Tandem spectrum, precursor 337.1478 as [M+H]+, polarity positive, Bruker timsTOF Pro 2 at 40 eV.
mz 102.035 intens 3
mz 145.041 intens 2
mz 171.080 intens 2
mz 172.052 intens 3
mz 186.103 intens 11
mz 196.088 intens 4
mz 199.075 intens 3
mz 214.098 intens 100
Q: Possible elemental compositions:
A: C16H18F2N4O2 (+2.2 ppm), C13H22ClF5N2 (+4.0 ppm), C15H20N4O5 (-8.5 ppm), C14H17F5N4 (+9.5 ppm); 55 CHNOPSFCl formulas within 10 ppm
Q: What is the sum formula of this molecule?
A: C16H18F2N4O2
Q: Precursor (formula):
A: C16H19F2N4O2+
Q: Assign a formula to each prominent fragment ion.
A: 196.088 C9H11FN3O+; 102.035 C4H5FNO+
Q: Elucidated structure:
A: CC(C)c1c(C(=O)N2CCOC(F)(F)C2)cnn1-c1ccccn1
